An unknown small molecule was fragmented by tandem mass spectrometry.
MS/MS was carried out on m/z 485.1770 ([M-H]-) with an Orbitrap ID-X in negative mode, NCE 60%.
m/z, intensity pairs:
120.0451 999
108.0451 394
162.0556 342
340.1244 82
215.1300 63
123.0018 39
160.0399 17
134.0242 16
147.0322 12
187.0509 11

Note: [M-H]- assumed; M = 485.1770 + 1.0073 = 486.1843 Da.
Taking C26H26N6O2S from the 155 candidates at 5 ppm (+1.0 ppm error, RDBE 17).
Proposed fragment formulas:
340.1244 C17H18N5OS-, loss of C9H7NO
162.0556 C9H8NO2-, loss of C17H17N5S
123.0018 C5H3N2S-, loss of C21H22N4O2
120.0451 C7H6NO-, loss of C19H19N5OS
108.0451 C6H6NO-, loss of C20H19N5OS
Observed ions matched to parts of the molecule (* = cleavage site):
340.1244 *Oc1nc(Nc2ccc(N3CCN(C)CC3)cc2)nc2ccsc12
162.0556 *Oc1cccc(NC(=O)C=C)c1
120.0451 *C(=O)Nc1cccc(*)c1
108.0451 *Nc1cccc(O*)c1
Pretty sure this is Olmutinib, C26H26N6O2S, SMILES C=CC(=O)Nc1cccc(Oc2nc(Nc3ccc(N4CCN(C)CC4)cc3)nc3ccsc23)c1.
